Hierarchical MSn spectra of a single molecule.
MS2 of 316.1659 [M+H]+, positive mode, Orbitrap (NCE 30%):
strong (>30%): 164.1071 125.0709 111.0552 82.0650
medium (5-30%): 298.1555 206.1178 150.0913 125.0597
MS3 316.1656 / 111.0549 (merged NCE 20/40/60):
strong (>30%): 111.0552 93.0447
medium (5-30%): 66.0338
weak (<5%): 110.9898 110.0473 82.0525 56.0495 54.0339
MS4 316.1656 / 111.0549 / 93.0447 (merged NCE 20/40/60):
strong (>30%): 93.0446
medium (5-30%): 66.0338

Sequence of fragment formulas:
C17H22N3O3+, minus C12H15NO2 gives C5H7N2O+, minus H2O gives C5H5N2+
Question: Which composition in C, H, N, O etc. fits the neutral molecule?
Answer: C17H21N3O3
Question: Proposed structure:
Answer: O=C(CC1(n2cccc2)CCOCC1)Nc1cccnc1OC
Question: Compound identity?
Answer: EiM08-38832
